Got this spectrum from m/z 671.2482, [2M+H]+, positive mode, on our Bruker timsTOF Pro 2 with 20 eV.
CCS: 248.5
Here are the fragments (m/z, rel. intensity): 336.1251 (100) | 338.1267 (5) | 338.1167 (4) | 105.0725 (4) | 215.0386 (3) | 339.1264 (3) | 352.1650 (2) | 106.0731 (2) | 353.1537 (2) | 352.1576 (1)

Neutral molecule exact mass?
335.1191
Predicted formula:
C17H21NO4S
Note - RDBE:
8
Elucidated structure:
COc1cc(S(=O)(=O)NCCc2ccccc2)c(OC)cc1C
